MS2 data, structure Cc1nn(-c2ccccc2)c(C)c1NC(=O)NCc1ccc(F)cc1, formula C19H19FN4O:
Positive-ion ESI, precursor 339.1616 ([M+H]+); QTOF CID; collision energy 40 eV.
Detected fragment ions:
Faint (0-5%)	144.0809, 145.0769
Moderate (5-30%)	95.0602, 109.0448, 118.0652, 122.0475, 130.0646, 165.1025, 171.0919, 197.0713
Intense (30-100%)	123.0918, 214.0977
Collision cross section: 186.6
